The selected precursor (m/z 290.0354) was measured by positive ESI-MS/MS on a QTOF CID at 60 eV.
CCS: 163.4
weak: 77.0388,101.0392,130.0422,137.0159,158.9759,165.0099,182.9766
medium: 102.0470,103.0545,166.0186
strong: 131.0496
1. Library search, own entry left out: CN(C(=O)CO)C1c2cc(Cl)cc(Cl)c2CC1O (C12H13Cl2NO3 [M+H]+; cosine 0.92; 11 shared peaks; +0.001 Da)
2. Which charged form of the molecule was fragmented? [M+H]+
3. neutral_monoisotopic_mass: 289.0272
4. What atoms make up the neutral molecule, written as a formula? C12H13Cl2NO3
5. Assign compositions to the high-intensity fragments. 182.9766 C9H5Cl2+, 131.0496 C9H7O+, 77.0388 C6H5+
6. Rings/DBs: 6
7. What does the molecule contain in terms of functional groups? carboxylic acid, alcohol, tertiary amine, benzene ring, aryl chloride
8. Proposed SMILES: CN(CC(=O)O)C1c2cc(Cl)cc(Cl)c2CC1O
9. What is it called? 2-[(4,6-dichloro-2-hydroxy-2,3-dihydro-1H-inden-1-yl)(methyl)amino]acetic acid
